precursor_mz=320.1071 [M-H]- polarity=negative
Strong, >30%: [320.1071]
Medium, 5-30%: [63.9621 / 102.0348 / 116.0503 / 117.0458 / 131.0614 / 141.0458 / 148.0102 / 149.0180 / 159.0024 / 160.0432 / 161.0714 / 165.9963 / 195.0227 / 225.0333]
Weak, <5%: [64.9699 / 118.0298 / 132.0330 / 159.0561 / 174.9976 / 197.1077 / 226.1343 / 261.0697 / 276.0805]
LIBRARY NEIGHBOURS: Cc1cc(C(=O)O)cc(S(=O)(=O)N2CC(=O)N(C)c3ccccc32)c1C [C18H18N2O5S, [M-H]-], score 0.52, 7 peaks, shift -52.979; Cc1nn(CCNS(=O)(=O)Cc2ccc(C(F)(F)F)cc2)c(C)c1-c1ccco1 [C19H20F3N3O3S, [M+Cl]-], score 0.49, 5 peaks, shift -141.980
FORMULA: C15H19N3O3S
FRAGMENTS: 161.0714 C9H9N2O-; 102.0348 C7H4N-; 63.9621 O2S-
GROUPS: alcohol, aniline nitrogen, nitrile, sulfonamide, benzene ring, piperidine
SMILES: N#Cc1ccc(S(=O)(=O)N2CCCC3CC32)c(NCCO)c1
INSTRUMENT: Orbitrap ID-X
COLLISION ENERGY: NCE 20/30/60 merged
